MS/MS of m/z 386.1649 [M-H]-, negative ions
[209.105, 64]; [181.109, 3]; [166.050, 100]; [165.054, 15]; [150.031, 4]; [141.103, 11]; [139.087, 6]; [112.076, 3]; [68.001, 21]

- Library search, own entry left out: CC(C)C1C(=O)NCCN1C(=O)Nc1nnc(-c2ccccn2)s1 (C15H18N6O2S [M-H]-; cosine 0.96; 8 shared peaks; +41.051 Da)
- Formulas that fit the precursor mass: C19H25N5O2S (-1.9 ppm), C16H31F2NO3S2 (+2.2 ppm), C11H26FN7O5S (+5.6 ppm); 79 CHNOPSFCl formulas within 10 ppm
- Provide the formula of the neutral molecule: C19H25N5O2S
- Index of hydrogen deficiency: 10
- Annotation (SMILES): CC(C)C1C(=O)NCCN1C(=O)Nc1nnc(C(C)(C)c2ccccc2)s1
- Instrument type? Bruker timsTOF Pro 2
- Energy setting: 60 eV
- CCS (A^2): 203.6
